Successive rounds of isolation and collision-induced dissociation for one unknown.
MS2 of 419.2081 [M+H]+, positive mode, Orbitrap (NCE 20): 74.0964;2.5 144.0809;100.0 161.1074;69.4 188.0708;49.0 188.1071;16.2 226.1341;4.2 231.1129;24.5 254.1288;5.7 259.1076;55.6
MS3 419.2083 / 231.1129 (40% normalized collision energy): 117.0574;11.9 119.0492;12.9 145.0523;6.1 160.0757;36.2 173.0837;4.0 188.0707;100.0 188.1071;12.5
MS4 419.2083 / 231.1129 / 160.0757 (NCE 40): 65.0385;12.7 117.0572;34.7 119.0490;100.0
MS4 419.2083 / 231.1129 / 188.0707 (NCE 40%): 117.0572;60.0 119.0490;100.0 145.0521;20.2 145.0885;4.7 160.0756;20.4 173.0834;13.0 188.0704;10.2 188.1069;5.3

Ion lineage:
C24H27N4O3+, minus C11H12N2O gives C13H15N2O2+, minus C3H5NO gives C10H10NO+
C24H27N4O3+, minus C11H12N2O gives C13H15N2O2+, minus C2H5N gives C11H10NO2+
1. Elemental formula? C24H26N4O3
2. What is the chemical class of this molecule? Organic acids and derivatives > Carboxylic acids and derivatives
3. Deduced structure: COc1ccc2c(c1)cc(C(=O)NC(C)C(=O)NCCc1c[nH]c3ccccc13)n2C
